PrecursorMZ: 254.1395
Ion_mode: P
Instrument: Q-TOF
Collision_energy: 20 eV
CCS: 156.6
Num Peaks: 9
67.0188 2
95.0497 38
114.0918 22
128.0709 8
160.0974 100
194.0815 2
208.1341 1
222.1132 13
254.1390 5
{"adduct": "[M+H]+", "candidate_formulas": "C10H20FNO5 (-1.3 ppm), C13H19NO4 (+3.2 ppm), C11H16FN5O (-6.6 ppm), C8H20ClN5O2 (+6.6 ppm); 10 CHNOPSFCl formulas within 10 ppm", "formula": "C13H19NO4", "fragments": "222.1132 C12H16NO3+, 160.0974 C7H14NO3+, 128.0709 C6H10NO2+, 114.0918 C6H12NO+, 95.0497 C6H7O+", "groups": "carboxylic acid; amide; methoxy; pyrrolidine", "smiles": "COCC1(C(=O)O)CCCN1C(=O)C=C1CCC1"}
